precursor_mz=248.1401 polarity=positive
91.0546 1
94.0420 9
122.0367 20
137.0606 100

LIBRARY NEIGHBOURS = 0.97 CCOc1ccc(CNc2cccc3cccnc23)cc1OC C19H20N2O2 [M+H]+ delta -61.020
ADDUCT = [M+H]+
NEUTRAL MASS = 247.1321
CANDIDATE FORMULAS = C10H18FN3O3 (-1.6 ppm), C13H17N3O2 (+3.0 ppm), C8H17F4N3O (+8.3 ppm); 6 CHNOPSFCl formulas within 10 ppm
FORMULA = C13H17N3O2
FRAGMENTS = 137.0606 C8H9O2+
SMILES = COc1ccc(CNCCn2ccnc2)cc1O
INSTRUMENT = Bruker timsTOF Pro 2
COLLISION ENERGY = 40 eV
CCS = 151.4
